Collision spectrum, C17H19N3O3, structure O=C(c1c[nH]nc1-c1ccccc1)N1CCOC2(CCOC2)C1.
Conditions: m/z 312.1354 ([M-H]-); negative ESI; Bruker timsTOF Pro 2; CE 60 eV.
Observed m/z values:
<pre>
114.0472; 100
143.0612; 43
142.0525; 19
115.0559; 10
169.0417; 4
198.0673; 4
171.0547; 4
198.0722; 3
312.1327; 2
113.0609; 2
</pre>
CCS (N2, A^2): 173.8
